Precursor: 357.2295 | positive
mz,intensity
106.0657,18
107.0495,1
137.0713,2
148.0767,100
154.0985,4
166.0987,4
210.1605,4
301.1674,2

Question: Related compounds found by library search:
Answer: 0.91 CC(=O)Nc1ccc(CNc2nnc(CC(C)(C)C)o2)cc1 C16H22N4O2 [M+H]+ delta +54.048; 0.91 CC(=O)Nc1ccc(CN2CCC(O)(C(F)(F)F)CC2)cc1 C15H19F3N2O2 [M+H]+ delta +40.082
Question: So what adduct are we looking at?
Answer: [M+H]+
Question: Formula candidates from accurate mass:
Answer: C10H29FN10OS (-2.3 ppm), C20H28N4O2 (+2.8 ppm), C18H27F3N4 (+9.7 ppm); 34 CHNOPSFCl formulas within 10 ppm
Question: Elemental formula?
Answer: C20H28N4O2
Question: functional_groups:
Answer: amide; benzene ring; pyrazole
Question: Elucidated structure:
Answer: CC(=O)Nc1ccc(CNC(=O)c2cc(C(C)C)n(C(C)(C)C)n2)cc1
Question: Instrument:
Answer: Bruker timsTOF Pro 2
Question: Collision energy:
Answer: 20 eV
Question: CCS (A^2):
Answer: 201.8
